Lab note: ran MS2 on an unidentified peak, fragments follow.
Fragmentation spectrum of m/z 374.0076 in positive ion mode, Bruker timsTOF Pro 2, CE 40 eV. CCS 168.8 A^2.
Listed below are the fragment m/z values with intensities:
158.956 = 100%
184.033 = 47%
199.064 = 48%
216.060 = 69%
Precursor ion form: [M+H]+
Composition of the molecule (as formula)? C14H14BrClFN3O
Title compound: 4-[(4-bromo-1H-pyrazol-5-yl)methyl]-2-(3-chloro-4-fluorophenyl)morpholine
What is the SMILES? Fc1ccc(C2CN(Cc3[nH]ncc3Br)CCO2)cc1Cl
